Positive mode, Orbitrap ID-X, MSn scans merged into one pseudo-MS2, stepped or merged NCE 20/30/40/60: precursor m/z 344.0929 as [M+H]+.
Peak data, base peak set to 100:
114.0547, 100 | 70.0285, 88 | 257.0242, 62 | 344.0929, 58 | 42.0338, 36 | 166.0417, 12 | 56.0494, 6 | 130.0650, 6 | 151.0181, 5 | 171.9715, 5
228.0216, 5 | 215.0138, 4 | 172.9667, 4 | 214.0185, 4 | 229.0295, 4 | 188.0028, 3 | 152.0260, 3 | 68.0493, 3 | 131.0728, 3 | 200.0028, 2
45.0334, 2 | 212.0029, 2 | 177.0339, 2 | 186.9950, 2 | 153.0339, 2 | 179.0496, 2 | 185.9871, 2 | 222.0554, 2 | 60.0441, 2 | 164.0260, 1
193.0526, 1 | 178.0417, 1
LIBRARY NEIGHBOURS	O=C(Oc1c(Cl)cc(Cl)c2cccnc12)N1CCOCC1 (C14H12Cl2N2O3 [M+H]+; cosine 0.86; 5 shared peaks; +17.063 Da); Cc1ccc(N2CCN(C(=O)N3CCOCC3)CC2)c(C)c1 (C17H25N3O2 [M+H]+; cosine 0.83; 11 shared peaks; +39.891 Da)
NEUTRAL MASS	343.0854
FORMULA	C15H19Cl2N3O2
FRAGMENTS	257.0242 C11H11Cl2N2O+, 166.0417 C9H9ClN+, 114.0547 C5H8NO2+, 70.0285 C3H4NO+, 42.0338 C2H4N+
NEUTRAL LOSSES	C4H9NO (morpholine) to 257.0242
GROUPS	aniline nitrogen, urea, benzene ring, piperazine, morpholine, aryl chloride
SMILES	O=C(N1CCOCC1)N1CCN(c2ccc(Cl)c(Cl)c2)CC1
